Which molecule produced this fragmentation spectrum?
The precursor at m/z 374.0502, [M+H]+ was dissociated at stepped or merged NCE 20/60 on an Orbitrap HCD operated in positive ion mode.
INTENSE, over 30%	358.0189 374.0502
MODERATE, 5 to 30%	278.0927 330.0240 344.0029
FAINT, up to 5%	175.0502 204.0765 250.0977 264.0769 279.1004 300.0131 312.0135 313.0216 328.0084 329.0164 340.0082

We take [M+H]+, so the intact neutral weighs 374.0502 - 1.0073 = 373.0429 Da.
The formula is C17H16BrN3O2 (+0.9 ppm, RDBE 11).
Working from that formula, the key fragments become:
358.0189 C16H13BrN3O2+, loss of CH4
344.0029 C15H11BrN3O2+, loss of C2H6
330.0240 C15H13BrN3O+, loss of C2H4O
328.0084 C15H11BrN3O+, loss of C2H6O
312.0135 C15H11BrN3+, loss of C2H6O2
278.0927 C16H12N3O2+, loss of CH5Br
250.0977 C15H12N3O+, loss of C2H5BrO
Structural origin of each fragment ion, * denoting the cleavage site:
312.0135 *c1cc2ncnc(N(C)c3cccc(Br)c3)c2cc1*
The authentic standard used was EBE-A22, C17H16BrN3O2, SMILES COc1cc2ncnc(N(C)c3cccc(Br)c3)c2cc1OC.
